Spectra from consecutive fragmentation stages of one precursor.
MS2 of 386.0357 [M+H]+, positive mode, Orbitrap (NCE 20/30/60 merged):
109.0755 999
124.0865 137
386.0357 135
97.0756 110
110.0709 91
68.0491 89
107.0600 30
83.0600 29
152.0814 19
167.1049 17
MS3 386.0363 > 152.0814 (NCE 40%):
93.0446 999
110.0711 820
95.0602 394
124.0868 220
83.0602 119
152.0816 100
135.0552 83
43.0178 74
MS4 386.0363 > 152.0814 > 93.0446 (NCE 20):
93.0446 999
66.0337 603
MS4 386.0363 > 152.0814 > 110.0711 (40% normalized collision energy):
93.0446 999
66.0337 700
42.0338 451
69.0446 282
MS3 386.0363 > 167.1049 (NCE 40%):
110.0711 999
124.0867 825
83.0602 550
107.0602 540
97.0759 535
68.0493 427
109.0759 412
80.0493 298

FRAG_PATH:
C14H17IN3O2+ -(C7H7IO)-> C7H10N3O+ -(C2H5NO)-> C5H5N2+
C14H17IN3O2+ -(C7H7IO)-> C7H10N3O+ -(C2H2O)-> C5H8N3+
C14H17IN3O2+ -(C6H4IO)-> C8H13N3O+
{"formula": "C14H16IN3O2", "smiles": "Cc1nn(C)cc1CNC(=O)COc1ccc(I)cc1", "name": "N-[(1,3-dimethyl-1H-pyrazol-4-yl)methyl]-2-(4-iodophenoxy)acetamide"}
